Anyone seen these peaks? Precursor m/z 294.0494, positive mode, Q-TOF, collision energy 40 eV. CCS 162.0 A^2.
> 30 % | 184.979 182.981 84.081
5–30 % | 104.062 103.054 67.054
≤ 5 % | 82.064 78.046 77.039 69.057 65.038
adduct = [M+H-H2O]+
formula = C14H18BrNO2
smiles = Cc1cc(Br)ccc1CC(=O)NCC(O)C1CC1
name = 2-(4-bromo-2-methylphenyl)-N-(2-cyclopropyl-2-hydroxyethyl)acetamide
